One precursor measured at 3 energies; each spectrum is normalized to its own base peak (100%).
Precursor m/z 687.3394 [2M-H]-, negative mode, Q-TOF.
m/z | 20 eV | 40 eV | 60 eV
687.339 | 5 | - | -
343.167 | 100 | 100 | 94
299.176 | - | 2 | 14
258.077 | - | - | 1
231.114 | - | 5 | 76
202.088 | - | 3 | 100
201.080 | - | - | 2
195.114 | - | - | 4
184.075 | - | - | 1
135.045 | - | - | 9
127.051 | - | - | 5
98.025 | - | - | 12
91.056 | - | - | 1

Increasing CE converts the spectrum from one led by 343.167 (C19H23N2O4-) to one led by 202.088 (C12H12NO2-).
Give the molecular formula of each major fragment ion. 343.167 C19H23N2O4-, 299.176 C18H23N2O2-, 231.114 C13H15N2O2-, 202.088 C12H12NO2-, 98.025 C4H4NO2-. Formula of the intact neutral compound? C19H24N2O4. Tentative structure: O=C(O)c1ccc(CCNC(=O)C2CC(=O)N(C3CCCC3)C2)cc1.
